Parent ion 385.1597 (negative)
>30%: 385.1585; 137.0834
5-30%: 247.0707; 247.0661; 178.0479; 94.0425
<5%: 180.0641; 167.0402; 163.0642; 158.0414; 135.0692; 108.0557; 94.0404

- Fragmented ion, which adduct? [M-H]-
- Possible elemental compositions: C13H28ClFN6O2S (+0.7 ppm), C19H20F2N6O (+0.8 ppm), C11H27N6O7P (-2.3 ppm), C14H26F3N4O3P (-6.4 ppm), C17H27F4O3P (+9.3 ppm); 100 CHNOPSFCl formulas within 10 ppm
- Elemental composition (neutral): C19H20F2N6O
- Any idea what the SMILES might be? Cc1nn(-c2ccc(F)cc2F)c(C)c1CC(=O)NCCNc1ncccn1
- Instrument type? Bruker timsTOF Pro 2
- Energy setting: stepped 20/40/60 eV
- CCS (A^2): 188.1
